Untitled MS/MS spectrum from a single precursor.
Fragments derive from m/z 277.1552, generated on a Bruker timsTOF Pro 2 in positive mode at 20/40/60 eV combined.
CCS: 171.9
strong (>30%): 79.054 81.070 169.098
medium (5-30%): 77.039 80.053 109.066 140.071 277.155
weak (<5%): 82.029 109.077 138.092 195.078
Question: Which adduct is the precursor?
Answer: [M+H]+
Question: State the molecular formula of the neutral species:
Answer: C15H20N2O3
Question: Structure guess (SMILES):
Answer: COCc1cc(C2CN(C(=O)C3CC3C3CC3)C2)no1
